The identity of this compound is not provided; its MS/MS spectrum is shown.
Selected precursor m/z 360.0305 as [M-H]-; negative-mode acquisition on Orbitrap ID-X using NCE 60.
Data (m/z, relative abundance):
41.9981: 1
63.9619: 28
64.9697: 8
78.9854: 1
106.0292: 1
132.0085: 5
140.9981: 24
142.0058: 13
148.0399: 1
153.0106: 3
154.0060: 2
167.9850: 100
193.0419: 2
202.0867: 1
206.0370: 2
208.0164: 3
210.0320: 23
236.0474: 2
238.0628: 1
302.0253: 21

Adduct [M-H]- -> M = 360.0305 + 1.0073 = 361.0378 Da
Taking C14H16ClNO6S from the 74 candidates at 5 ppm (-2.5 ppm error, RDBE 7).
Proposed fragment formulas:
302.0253 C12H13ClNO4S-, loss of C2H2O2
210.0320 C10H9ClNO2-, loss of C4H6O4S
167.9850 C7H3ClNO2-, loss of C7H12O4S
142.0058 C6H5ClNO-, loss of C8H10O5S
132.0085 C7H2NO2-, loss of C7H13ClO4S
64.9697 HO2S-, loss of C14H14ClNO4
63.9619 O2S-, loss of C14H15ClNO4
Confirmed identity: 2-{2-chloro-4-[2-(1,1-dioxo-1lambda6-thiolan-3-yl)acetamido]phenoxy}acetic acid, C14H16ClNO6S, O=C(O)COc1ccc(NC(=O)CC2CCS(=O)(=O)C2)cc1Cl
